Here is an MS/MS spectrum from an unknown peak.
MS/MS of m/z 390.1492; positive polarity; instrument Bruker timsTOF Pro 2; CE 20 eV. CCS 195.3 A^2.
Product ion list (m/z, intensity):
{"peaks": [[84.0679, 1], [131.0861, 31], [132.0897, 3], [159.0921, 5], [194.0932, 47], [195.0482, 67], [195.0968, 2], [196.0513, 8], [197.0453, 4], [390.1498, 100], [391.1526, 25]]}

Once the [M+H]+ adduct is accounted for, M = 390.1492 - 1.0073 = 389.1419 Da.
Of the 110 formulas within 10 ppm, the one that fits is C19H23N3O4S (+2.6 ppm, RDBE 10).
Candidate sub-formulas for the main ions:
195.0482 C10H11O2S+, loss of C9H13N3O2
194.0932 C9H12N3O2+, loss of C10H12O2S
131.0861 C10H11+, loss of C9H13N3O4S
So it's Cc1cc(C(=O)N2CCN(S(=O)(=O)c3ccc4c(c3)CCCC4)CC2)on1, which fits C19H23N3O4S.
